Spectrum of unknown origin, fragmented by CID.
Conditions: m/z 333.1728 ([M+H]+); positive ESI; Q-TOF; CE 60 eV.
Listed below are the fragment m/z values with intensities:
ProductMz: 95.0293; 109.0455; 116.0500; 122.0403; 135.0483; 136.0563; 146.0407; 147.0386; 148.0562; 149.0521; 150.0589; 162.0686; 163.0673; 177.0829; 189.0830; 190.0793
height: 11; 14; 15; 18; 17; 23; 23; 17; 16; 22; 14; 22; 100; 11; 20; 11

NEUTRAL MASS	332.1649
PRECURSOR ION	C17H22FN4O2+
FRAGMENTS	163.0673 C9H8FN2+; 146.0407 C9H5FN+; 136.0563 C8H7FN+
DIAGNOSTIC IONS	109.0455 = fluorobenzyl
FORMULA	C17H21FN4O2
RDBE	9
GROUPS	aniline nitrogen; nitrile; urea; benzene ring; piperazine; aryl fluoride
SMILES	N#Cc1c(F)cccc1N1CCN(C(=O)NCC2CCCO2)CC1
